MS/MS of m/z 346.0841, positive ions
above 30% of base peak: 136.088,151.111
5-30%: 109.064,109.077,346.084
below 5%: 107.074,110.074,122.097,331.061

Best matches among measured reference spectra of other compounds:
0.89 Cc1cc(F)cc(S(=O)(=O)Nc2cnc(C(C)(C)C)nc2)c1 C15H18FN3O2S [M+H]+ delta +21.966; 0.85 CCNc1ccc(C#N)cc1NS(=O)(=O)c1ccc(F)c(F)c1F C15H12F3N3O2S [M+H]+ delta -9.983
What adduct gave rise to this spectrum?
[M+H]+
Give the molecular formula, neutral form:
C14H14F3N3O2S
Rings/DBs:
8
Can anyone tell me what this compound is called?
N-(6-tert-butylpyridazin-3-yl)-3,4,5-trifluorobenzene-1-sulfonamide
SMILES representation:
CC(C)(C)c1ccc(NS(=O)(=O)c2cc(F)c(F)c(F)c2)nn1
Instrument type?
Bruker timsTOF Pro 2
Energy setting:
40 eV
Collision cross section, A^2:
177.8
